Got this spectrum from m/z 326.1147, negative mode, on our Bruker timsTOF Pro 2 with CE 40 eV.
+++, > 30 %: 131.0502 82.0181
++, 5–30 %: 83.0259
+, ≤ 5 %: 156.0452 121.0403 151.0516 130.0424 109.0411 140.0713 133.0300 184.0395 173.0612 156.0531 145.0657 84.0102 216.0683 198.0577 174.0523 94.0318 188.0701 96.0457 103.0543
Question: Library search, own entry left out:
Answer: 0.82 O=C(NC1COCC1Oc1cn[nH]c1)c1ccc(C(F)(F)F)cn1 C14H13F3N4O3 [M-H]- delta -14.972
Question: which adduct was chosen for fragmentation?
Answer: [M-H]-
Question: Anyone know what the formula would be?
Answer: C17H17N3O4
Question: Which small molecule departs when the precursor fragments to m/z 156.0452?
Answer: C7H10N2O3
Question: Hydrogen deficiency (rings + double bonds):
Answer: 11
Question: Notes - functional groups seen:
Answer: amide, benzene ring, furan, pyrazole
Question: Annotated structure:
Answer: C(=O)(NC1COCC1Oc1cn[nH]c1)c1c(C)oc2ccccc12
